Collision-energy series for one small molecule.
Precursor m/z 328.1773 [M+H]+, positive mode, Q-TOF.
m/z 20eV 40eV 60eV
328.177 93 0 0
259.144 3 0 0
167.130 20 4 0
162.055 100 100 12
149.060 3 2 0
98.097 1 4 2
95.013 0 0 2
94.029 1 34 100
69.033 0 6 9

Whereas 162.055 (C9H8NO2+) is the most intense fragment under gentle conditions, 94.029 (C5H4NO+) prevails under harsh ones.
{"fragments": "167.130 C8H15N4+; 162.055 C9H8NO2+; 94.029 C5H4NO+", "formula": "C17H21N5O2", "name": "1-{[2-(furan-2-yl)-5-methyl-1,3-oxazol-4-yl]methyl}-3-[(1H-1,2,4-triazol-1-yl)methyl]piperidine", "smiles": "Cc1oc(-c2ccco2)nc1CN1CCCC(Cn2cncn2)C1"}
